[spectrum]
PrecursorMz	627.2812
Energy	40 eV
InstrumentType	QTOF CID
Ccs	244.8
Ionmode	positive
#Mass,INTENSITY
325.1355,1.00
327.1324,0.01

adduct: [2M+Na]+
neutral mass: 302.1453
formula: C17H22N2OS
